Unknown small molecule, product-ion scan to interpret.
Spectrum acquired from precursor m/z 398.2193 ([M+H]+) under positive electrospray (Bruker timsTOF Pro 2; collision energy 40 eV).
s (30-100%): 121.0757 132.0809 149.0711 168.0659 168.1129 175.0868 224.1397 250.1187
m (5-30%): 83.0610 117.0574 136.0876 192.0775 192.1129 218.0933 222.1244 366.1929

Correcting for [M+H]+, the parent compound comes out at 398.2193 - 1.0073 = 397.2120 Da.
10 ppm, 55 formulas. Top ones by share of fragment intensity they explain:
C18H28FN5O4 -1.3 ppm, 100%
C21H27N5O3 +1.6 ppm, 100%
C19H32N3O4P -2.6 ppm, 100%
Coverage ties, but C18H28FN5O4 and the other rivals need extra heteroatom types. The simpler C21H27N5O3 is right (+1.6 ppm; RDBE 11).
Breaking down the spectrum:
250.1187 C12H16N3O3+, loss of C9H12N2
175.0868 C10H11N2O+, loss of C11H17N3O2
168.1129 C8H14N3O+, loss of C13H14N2O2
168.0659 C8H10NO3+, loss of C13H18N4
149.0711 C8H9N2O+, loss of C13H19N3O2
132.0809 C9H10N+, loss of C12H18N4O3
121.0757 C7H9N2+, loss of C14H19N3O3
For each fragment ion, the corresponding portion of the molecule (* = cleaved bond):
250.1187 *C(=O)C1CC(=O)N(CCOC)C1c1nccn1C
175.0868 *C(=O)NCC1(c2ccccn2)CC1
168.1129 *C(c1nccn1C)N(*)CCOC
168.0659 *C(=O)C1CC(=O)N(CCOC)C1*
Note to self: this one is COCCN1C(=O)CC(C(=O)NCC2(c3ccccn3)CC2)C1c1nccn1C, C21H27N5O3.
